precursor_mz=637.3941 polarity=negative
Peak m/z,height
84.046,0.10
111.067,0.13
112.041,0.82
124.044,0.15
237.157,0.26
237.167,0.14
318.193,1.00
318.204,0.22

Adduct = [2M-H]-
Formula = C16H25N5O2
Smiles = CC1CCC(N2CC(C(=O)N(C)Cc3nnc[nH]3)CC2=O)CC1
Instrument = Bruker timsTOF Pro 2
Collision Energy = 60 eV
Ccs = 250.6
